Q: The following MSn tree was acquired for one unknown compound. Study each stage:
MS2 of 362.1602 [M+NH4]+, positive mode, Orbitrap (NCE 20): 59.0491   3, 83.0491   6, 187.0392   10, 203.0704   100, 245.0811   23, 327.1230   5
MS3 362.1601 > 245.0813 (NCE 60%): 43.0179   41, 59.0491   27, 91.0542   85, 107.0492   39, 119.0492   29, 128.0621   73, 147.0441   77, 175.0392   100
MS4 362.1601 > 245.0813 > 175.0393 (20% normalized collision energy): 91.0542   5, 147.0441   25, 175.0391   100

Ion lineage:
C19H24NO6+ -(C5H11NO2)-> C14H13O4+ -(C4H6O)-> C10H7O3+
Question: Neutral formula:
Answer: C19H20O6
Question: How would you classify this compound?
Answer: Coumarins and derivatives / Pyranocoumarins
Question: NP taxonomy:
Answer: Shikimates and Phenylpropanoids > Coumarins > Pyranocoumarins
Question: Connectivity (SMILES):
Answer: CC=C(C)C(=O)OC1c2c(ccc3ccc(=O)oc23)OC(C)(C)C1O
Question: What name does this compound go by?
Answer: Qianhucoumarin A
